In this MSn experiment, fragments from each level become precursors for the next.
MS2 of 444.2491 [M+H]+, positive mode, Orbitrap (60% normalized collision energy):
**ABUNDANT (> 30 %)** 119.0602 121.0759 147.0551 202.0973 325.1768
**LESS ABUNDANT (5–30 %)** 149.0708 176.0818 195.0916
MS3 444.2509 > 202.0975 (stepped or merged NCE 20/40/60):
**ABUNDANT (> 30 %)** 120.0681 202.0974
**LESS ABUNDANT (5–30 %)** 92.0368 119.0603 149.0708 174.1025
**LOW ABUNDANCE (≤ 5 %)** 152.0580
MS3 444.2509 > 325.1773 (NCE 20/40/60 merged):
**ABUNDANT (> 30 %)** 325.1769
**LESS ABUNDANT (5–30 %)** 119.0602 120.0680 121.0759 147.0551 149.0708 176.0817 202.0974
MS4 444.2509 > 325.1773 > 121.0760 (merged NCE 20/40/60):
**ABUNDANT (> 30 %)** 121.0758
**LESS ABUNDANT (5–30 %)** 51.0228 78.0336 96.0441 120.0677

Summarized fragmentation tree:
C25H30N7O+ -(C14H18N4)-> C11H12N3O+
C25H30N7O+ -(C8H9N)-> C17H21N6O+ -(C10H12N4O)-> C7H9N2+
Question: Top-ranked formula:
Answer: C25H29N7O
Question: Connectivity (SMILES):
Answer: O=C(c1ccnc(N2CCNC(c3ccccc3)C2)c1)N1CCCN(c2ncccn2)CC1
Question: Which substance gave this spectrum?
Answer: 1-[2-(3-PHENYLPIPERAZIN-1-YL)PYRIDINE-4-CARBONYL]-4-(PYRIMIDIN-2-YL)-1,4-DIAZEPANE
